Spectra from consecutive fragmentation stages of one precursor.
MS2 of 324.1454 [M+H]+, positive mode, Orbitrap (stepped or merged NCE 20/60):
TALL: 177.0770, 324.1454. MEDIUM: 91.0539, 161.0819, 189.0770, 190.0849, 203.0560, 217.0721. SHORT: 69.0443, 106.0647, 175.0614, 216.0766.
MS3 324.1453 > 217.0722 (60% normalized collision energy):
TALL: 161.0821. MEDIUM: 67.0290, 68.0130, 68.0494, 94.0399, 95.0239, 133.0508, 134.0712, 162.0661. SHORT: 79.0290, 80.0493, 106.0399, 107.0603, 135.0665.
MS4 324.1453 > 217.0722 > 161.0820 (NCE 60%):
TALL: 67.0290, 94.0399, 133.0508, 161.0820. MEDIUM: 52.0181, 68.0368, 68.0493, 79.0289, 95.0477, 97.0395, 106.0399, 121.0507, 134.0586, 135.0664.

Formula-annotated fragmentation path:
C17H18N5O2+ -(C7H9N)-> C10H9N4O2+ -(C2O2)-> C8H9N4+
Elemental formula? C17H17N5O2. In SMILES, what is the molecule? O=C(Cn1cnc2nc3n(c2c1=O)CCC3)NCc1ccccc1.
